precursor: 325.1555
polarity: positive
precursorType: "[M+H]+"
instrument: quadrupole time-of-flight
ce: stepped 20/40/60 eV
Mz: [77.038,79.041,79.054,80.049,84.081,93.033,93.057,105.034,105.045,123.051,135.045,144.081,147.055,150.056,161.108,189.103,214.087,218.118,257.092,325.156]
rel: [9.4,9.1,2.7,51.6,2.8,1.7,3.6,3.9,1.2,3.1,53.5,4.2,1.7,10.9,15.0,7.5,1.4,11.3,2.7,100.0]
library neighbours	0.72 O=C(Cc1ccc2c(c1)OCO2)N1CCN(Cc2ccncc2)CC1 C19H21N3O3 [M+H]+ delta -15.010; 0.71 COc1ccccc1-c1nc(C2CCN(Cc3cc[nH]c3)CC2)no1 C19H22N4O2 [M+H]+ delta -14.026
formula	C19H20N2O3
diagnostic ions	135.045 = methylenedioxybenzyl or methoxybenzoyl; 77.038 = phenyl
smiles	C1CCCC1N(Cc1ccc2c(c1)OCO2)C(=O)c1ccncc1
